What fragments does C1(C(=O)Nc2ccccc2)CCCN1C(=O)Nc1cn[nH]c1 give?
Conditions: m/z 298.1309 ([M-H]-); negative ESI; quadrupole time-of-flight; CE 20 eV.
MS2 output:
mz = [189.103, 108.021, 205.071, 93.056, 92.051]
intensity = [100, 31, 25, 4, 3]
